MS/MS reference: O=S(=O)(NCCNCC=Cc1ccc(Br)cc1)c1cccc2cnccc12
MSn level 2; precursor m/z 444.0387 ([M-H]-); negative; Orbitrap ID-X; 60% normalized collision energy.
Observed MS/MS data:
strong (>30%): 78.9185 [Br-] 128.0504 [C9H6N-] 143.0611
